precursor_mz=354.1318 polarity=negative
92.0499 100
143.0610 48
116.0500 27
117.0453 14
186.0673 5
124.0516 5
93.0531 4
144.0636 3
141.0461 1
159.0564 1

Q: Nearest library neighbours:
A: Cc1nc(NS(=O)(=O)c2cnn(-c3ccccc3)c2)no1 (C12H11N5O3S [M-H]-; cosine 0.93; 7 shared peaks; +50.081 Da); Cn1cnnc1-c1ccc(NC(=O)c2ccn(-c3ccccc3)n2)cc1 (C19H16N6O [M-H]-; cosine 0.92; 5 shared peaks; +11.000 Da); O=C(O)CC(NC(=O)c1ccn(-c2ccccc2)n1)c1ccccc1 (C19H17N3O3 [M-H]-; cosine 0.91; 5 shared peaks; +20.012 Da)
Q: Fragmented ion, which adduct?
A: [M-H]-
Q: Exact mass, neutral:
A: 355.1393
Q: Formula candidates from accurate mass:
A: C8H18F5N7O3 (-0.1 ppm), C16H17N7O3 (-0.6 ppm), C15H27ClFNO3S (+1.8 ppm); 65 CHNOPSFCl formulas within 10 ppm
Q: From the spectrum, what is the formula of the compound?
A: C16H17N7O3
Q: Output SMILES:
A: c1cccc(-n2nc(C(=O)NCCCc3nc(=O)[nH][nH]3)cc2C(N)=O)c1
Q: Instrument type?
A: Bruker timsTOF Pro 2
Q: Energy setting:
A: 60 eV
Q: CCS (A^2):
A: 196.2
